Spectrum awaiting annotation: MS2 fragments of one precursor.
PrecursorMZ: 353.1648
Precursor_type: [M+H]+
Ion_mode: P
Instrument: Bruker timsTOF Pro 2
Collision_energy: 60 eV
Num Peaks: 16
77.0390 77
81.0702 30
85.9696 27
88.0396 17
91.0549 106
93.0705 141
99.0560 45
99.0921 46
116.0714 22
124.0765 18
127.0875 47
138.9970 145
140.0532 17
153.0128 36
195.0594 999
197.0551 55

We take [M+H]+, so the intact neutral weighs 353.1648 - 1.0073 = 352.1575 Da.
Note: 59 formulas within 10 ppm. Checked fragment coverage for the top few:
C16H24N4O3S +1.7 ppm, 95%
C10H25N8O2PS +4.7 ppm, 95%
C13H22F2N4O5 +4.8 ppm, 85%
Rather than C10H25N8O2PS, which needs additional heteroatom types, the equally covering C16H24N4O3S is selected (+1.7 ppm, RDBE 7).
Given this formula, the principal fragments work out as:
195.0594 C9H11N2OS+, loss of C7H14N2O2
153.0128 C6H5N2OS+, loss of C10H20N2O2
138.9970 C5H3N2OS+, loss of C11H22N2O2
127.0875 C6H11N2O+, loss of C10H14N2O2S
99.0921 C5H11N2+, loss of C11H14N2O3S
99.0560 C4H7N2O+, loss of C12H18N2O2S
Proposed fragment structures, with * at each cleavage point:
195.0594 *C(=O)Nc1nc2c(s1)CCCCC2
99.0921 *N1CCCN(*)CC1
Verdict: methyl 4-({4H,5H,6H,7H,8H-cyclohepta[d][1,3]thiazol-2-yl}carbamoyl)-1,4-diazepane-1-carboxylate, formula C16H24N4O3S, SMILES COC(=O)N1CCCN(C(=O)Nc2nc3c(s2)CCCCC3)CC1.
